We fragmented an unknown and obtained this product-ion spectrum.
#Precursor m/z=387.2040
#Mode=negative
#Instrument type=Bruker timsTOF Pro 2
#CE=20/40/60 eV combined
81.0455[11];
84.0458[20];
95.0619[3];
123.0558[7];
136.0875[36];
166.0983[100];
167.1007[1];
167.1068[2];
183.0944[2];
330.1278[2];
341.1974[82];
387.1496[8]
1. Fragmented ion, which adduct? [M+HCOO]-
2. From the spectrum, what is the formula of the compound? C19H26N4O2
3. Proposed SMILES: Cc1cc(C)c(CNC(=O)N2CCOC(c3ccnn3C)C2)c(C)c1
